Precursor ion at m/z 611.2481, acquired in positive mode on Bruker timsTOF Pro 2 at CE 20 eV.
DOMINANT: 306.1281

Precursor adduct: [2M+H]+. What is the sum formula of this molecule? C15H19N3O2S.
